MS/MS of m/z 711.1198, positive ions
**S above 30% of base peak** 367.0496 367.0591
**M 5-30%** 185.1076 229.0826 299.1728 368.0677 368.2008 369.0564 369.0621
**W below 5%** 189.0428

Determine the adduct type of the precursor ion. [2M+Na]+
Identify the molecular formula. C14H17FN2O3S2
What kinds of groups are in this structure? methoxy, sulfonamide, benzene ring, thiazole, aryl fluoride
Which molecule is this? 2-fluoro-4-methoxy-N-methyl-N-[2-(5-methyl-1,3-thiazol-2-yl)ethyl]benzene-1-sulfonamide
Assigned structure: COc1ccc(S(=O)(=O)N(C)CCc2ncc(C)s2)c(F)c1
Instrument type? Bruker timsTOF Pro 2
CE: 60 eV
Collision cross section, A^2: 257.6
